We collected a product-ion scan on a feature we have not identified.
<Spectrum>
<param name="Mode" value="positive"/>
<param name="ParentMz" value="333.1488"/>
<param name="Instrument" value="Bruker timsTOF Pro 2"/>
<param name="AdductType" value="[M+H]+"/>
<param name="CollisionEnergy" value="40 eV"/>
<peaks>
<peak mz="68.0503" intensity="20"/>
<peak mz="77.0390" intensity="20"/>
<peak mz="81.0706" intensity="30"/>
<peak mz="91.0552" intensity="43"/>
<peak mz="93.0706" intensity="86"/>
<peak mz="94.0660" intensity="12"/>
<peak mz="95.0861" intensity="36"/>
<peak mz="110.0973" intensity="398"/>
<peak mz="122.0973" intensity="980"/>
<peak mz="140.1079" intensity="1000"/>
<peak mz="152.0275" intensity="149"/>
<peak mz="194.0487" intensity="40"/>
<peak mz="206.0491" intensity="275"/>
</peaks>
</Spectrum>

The [M+H]+ assignment implies a neutral mass of 333.1488 - 1.0073 = 332.1415 Da.
Taking C17H21ClN4O from the 56 candidates at 10 ppm (+3.4 ppm error, RDBE 9).
Sub-formulas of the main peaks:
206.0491 C10H9ClN3+, loss of C7H13NO
140.1079 C8H14NO+, loss of C9H8ClN3
122.0973 C8H12N+, loss of C9H10ClN3O
110.0973 C7H12N+, loss of C10H10ClN3O
93.0706 C7H9+, loss of C10H13ClN4O
Confirmed: Cn1c(CN2CCC(O)(C3CC3)C2)nnc1-c1ccc(Cl)cc1 (C17H21ClN4O).
